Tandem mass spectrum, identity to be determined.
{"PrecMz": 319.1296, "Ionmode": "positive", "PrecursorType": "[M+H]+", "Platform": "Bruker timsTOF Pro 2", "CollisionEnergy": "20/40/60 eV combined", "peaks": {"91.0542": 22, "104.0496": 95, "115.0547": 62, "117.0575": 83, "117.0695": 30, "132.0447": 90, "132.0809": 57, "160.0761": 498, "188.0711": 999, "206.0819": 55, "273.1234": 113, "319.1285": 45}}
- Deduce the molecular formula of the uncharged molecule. C16H18N2O5
- What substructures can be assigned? carboxylic acid, amide, lactam, benzene ring
- Annotation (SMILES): O=C(NC1CCOC1C(=O)O)c1cccc(N2CCCC2=O)c1
